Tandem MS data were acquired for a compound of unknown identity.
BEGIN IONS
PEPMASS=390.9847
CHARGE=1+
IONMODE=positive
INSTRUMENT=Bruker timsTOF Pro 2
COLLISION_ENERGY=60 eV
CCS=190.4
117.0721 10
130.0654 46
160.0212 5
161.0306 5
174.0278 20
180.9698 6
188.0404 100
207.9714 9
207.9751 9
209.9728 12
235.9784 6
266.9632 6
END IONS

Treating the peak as [M+Na]+ leaves a neutral of 390.9847 - 22.9892 = 367.9955 Da.
The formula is C13H13BrN4O2S (+3.3 ppm, RDBE 9).
Fragment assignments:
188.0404 C10H8N2S+, loss of C3H5BrN2NaO2
160.0212 C9H6NS+, loss of C4H7BrN3NaO2
Explained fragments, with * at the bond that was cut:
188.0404 *CSc1nccn1-c1ccc(*)cc1
Result: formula C13H13BrN4O2S, SMILES CNC(=O)NC(=O)CSc1nccn1-c1ccc(Br)cc1
